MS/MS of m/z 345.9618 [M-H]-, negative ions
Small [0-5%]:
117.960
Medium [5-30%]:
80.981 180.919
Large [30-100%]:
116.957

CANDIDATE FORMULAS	C12H10ClNO5S2 (+0.5 ppm), C7H3F5N5O2PS (+7.4 ppm), C11H11ClN3O2PS2 (-8.1 ppm), C12H2ClF4N3O3 (-8.7 ppm); 89 CHNOPSFCl formulas within 10 ppm
FORMULA	C12H10ClNO5S2
PRECURSOR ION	C12H9ClNO5S2-
FRAGMENTS	180.919 C4H2ClO2S2-, 116.957 C4H2ClS-, 80.981 C4HS-
NAME	(2S)-2-(5-chlorothiophene-2-sulfonamido)-2-(4-hydroxyphenyl)acetic acid
SMILES	O=C(O)C(NS(=O)(=O)c1ccc(Cl)s1)c1ccc(O)cc1
INSTRUMENT	Bruker timsTOF Pro 2
COLLISION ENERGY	40 eV
CCS	243.3
